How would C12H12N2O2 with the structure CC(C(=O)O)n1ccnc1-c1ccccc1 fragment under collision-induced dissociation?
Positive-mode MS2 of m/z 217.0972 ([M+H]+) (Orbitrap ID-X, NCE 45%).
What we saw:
# Abundant, 30-100%
145.0763
# Less abundant, 5-30%
217.0974 171.0920 144.0685 104.0496
# Low abundance, 0-5%
118.0653 117.0574 91.0543
